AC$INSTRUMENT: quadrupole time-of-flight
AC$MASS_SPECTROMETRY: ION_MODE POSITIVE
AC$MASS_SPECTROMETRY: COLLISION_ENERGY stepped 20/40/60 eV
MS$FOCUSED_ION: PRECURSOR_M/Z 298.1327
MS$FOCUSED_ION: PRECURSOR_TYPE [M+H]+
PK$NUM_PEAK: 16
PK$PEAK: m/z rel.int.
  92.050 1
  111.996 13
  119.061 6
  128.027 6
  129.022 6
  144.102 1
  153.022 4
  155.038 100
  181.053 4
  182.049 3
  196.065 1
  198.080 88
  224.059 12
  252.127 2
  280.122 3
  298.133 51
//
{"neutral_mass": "297.1244", "precursor_ion": "C14H21ClN3O2+", "fragments": "198.080 C9H13ClN3+; 155.038 C7H8ClN2+; 111.996 C5H3ClN+", "formula": "C14H20ClN3O2", "rdbe": "6", "groups": "amide, alcohol, pyridine, piperazine, aryl chloride", "name": "(2S)-1-[4-(3-chloropyridin-2-yl)piperazin-1-yl]-2-hydroxy-3-methylbutan-1-one", "smiles": "CC(C)C(O)C(=O)N1CCN(c2ncccc2Cl)CC1"}
